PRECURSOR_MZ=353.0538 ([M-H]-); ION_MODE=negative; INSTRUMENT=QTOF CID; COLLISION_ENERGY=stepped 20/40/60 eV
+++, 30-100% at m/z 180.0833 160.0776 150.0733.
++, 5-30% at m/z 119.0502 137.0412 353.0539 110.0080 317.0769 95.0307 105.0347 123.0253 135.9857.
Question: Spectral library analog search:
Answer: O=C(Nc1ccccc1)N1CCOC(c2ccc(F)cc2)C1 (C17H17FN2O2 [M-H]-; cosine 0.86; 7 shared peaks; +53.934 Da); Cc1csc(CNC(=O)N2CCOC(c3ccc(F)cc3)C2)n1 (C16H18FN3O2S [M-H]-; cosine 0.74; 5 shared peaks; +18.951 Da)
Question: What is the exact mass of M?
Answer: 354.0605
Question: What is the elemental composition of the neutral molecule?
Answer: C16H16ClFN2O2S
Question: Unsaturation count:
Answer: 9
Question: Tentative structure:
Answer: O=C(NCc1ccc(Cl)s1)N1CCOC(c2ccc(F)cc2)C1
